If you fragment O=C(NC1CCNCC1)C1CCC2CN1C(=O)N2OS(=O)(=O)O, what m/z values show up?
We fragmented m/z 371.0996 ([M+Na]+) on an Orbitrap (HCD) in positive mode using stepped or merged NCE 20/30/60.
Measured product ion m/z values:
- 55.0541, int 6
- 56.0495, int 4
- 82.0649, int 5
- 84.0804, int 9
- 88.0390, int 7
- 124.0863, int 4
- 137.0681, int 5
- 166.0952, int 10
- 186.0161, int 5
- 192.1102, int 11
- 207.1608, int 5
- 217.0252, int 7
- 229.1420, int 4
- 247.1529, int 51
- 291.1432, int 100
- 371.0989, int 4
